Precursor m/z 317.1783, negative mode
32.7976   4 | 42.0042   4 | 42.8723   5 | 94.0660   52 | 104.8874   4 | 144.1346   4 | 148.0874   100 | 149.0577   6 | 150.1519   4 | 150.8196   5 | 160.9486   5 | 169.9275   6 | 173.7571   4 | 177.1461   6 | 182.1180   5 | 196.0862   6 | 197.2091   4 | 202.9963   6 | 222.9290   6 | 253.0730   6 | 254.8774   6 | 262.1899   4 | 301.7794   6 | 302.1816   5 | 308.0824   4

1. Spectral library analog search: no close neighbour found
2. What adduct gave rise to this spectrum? [M-H]-
3. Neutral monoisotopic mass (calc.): 318.1856
4. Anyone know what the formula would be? C17H23FN4O
5. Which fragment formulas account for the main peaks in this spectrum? 182.1180 C8H14N4O-, 148.0874 C8H10N3-
6. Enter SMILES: CC(C)(C)c1nc(CN2CCOC(c3cccc(F)c3)C2)n[nH]1
7. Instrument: Bruker timsTOF Pro 2
8. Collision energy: 60 eV
9. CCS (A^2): 193.5
